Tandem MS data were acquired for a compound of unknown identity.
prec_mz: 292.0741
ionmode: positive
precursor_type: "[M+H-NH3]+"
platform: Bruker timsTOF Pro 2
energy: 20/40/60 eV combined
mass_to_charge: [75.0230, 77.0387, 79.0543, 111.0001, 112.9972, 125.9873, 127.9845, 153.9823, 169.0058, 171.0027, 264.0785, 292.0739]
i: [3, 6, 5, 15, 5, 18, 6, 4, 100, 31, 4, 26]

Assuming [M+H-NH3]+, subtracting the adduct gives 292.0741 + 16.0193 = 308.0934 Da for the neutral.
Mass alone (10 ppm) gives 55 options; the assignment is C15H17ClN2O3, error +2.0 ppm, RDBE 8.
Peak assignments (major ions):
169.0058 C8H6ClO2+, loss of C7H9NO
125.9873 C6H3ClO+, loss of C9H12NO2
111.0001 C6H4Cl+, loss of C9H11NO3
79.0543 C6H7+, loss of C9H8ClNO3
77.0387 C6H5+, loss of C9H10ClNO3; phenyl
Annotated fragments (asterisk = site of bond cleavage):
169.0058 *C(=O)c1ccc(Cl)cc1OC
125.9873 *Oc1cc(Cl)ccc1*
111.0001 *c1ccc(Cl)cc1*
All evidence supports C15H17ClN2O3 with the connectivity COc1cc(Cl)ccc1C(=O)N1C2CCC1(C(N)=O)CC2.
